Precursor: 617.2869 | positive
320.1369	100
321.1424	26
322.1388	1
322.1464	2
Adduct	[2M+Na]+
Formula	C17H19N3O2
Fragments	320.1369 C17H19N3NaO2+
Instrument	Bruker timsTOF Pro 2
Collision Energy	40 eV
Ccs	248.7
